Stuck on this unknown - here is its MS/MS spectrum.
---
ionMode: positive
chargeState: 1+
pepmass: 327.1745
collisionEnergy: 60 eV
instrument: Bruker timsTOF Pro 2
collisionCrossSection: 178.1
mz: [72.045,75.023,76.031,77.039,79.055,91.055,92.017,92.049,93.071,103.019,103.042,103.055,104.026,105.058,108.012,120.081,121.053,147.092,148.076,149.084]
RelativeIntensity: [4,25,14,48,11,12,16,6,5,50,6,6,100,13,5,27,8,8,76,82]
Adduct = [M+H]+
Neutral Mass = 326.1664
Precursor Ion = C16H27N2O3S+
Diagnostic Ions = 77.039 = phenyl
Formula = C16H26N2O3S
Rdbe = 5
Groups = amide, sulfonamide, benzene ring
Smiles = CCN(C(=O)c1ccc(S(=O)(=O)N(C)C)cc1)C(C)C(C)C
